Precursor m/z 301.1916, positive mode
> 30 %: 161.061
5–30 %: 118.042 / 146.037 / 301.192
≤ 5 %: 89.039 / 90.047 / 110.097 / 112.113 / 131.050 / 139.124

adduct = [M+H]+
neutral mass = 300.1838
candidate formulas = C13H27F3N2S (-1.3 ppm), C9H26FN6O2P (+1.4 ppm), C18H24N2O2 (+1.8 ppm); 17 CHNOPSFCl formulas within 10 ppm
formula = C18H24N2O2
fragments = 161.061 C10H9O2+; 146.037 C9H6O2+; 118.042 C8H6O+
name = [(1-cyclopropylpyrrolidin-3-yl)methyl][(5-methoxy-1-benzofuran-2-yl)methyl]amine
smiles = COc1ccc2oc(CNCC3CCN(C4CC4)C3)cc2c1
instrument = Bruker timsTOF Pro 2
collision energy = stepped 20/40/60 eV
ccs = 170.7
